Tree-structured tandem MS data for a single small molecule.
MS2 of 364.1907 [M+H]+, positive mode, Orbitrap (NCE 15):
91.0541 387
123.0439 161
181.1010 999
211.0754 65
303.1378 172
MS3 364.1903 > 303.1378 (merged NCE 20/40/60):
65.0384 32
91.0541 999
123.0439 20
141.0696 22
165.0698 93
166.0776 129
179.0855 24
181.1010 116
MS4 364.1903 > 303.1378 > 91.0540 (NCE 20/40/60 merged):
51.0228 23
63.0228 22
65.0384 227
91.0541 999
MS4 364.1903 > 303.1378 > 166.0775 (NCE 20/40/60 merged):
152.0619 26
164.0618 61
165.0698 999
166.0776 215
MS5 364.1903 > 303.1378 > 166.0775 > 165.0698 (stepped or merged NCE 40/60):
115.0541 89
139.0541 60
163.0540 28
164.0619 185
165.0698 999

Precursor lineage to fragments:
C23H26NO3+ -(C2H7NO)-> C21H19O2+ -(C14H12O2)-> C7H7+
C23H26NO3+ -(C2H7NO)-> C21H19O2+ -(C8H9O2)-> C13H10+ -(H)-> C13H9+
What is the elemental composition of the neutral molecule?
C23H25NO3
Top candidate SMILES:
OCCNCc1ccc(OCc2ccccc2)c(OCc2ccccc2)c1
